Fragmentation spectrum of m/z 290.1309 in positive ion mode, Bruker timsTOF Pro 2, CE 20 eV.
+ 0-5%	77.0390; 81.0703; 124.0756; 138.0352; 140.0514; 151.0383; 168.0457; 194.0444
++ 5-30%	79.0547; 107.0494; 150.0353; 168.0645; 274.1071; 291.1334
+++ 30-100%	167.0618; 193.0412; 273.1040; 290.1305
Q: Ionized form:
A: [M+H]+
Q: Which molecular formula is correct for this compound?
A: C15H16FN3O2
Q: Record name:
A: rac-(1R,2R,4S,5S)-4-amino-N-[(5-fluoro-1,2-benzoxazol-3-yl)methyl]bicyclo[3.1.0]hexane-2-carboxamide
Q: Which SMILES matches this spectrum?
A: NC1CC(C(=O)NCc2noc3ccc(F)cc23)C2CC12
